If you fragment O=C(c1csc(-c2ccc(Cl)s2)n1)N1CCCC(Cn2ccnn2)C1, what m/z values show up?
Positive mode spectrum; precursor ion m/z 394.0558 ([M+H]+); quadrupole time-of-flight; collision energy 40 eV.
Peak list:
227.9343, 100 "C8H3ClNOS2+" / 155.9677, 25 / 199.9397, 12 "C7H3ClNS2+" / 245.9451, 7 / 268.9610, 2 "C10H6ClN2OS2+"
CCS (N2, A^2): 187.3
